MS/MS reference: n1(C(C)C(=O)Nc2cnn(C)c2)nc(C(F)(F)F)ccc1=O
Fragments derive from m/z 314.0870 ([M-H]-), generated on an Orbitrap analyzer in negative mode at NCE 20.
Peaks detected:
```
41.9980(5) (CNO-)
121.0401(15) (C6H5N2O-)
130.0104(2)
148.0373(4)
149.0088(69)
150.0165(3)
151.0307(4)
171.0369(2)
191.0432(100)
```
